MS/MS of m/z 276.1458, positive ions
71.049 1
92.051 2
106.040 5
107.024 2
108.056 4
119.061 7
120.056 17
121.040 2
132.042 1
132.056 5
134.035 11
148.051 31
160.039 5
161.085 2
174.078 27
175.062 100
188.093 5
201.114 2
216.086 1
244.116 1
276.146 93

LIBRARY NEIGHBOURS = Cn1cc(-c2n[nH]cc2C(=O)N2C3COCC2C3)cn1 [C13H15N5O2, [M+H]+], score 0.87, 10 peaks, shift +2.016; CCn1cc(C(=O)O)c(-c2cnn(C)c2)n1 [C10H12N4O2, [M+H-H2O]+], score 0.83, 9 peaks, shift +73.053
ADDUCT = [M+H-CH3OH]+
CANDIDATE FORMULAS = C14H21N5O3 (+1.0 ppm), C9H22ClN9O (+3.8 ppm), C12H20F3N5O (+8.9 ppm), C14H26FNO3S (+9.8 ppm); 14 CHNOPSFCl formulas within 10 ppm
FORMULA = C14H21N5O3
SMILES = C(CCOC)(COC)NC(=O)c1c[nH]nc1-c1cnn(C)c1
INSTRUMENT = Bruker timsTOF Pro 2
COLLISION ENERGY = stepped 20/40/60 eV
CCS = 159.0
